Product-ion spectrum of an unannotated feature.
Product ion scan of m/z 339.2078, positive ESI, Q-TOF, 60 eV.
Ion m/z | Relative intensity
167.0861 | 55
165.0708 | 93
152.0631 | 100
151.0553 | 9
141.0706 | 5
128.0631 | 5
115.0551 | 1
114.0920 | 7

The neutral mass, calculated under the [M+H]+ assumption, is 339.2078 - 1.0073 = 338.2005 Da.
How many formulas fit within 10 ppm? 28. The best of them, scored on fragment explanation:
C12H28FN6O2P +2.9 ppm, 62%
C21H26N2O2 +3.2 ppm, 100%
C11H24F2N8O2 +4.4 ppm, 59%
C16H24F2N6 -7.5 ppm, 60%
C26H26 -8.7 ppm, 97%
Second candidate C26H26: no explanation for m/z 114.0920. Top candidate C21H26N2O2: C6H12NO+.
The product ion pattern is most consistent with C21H26N2O2 (mass error +3.2 ppm, RDBE 10).
Main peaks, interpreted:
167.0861 C13H11+, loss of C8H16N2O2
165.0708 C13H9+, loss of C8H18N2O2
114.0920 C6H12NO+, loss of C15H15NO
These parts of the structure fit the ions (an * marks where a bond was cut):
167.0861 *C(c1ccccc1)c1ccccc1
165.0708 *C(c1ccccc1)c1ccccc1
114.0920 *CN1CC(O)CC1C
The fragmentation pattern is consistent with CC1CC(O)CN1CC(=O)N(C)C(c1ccccc1)c1ccccc1, formula C21H26N2O2.
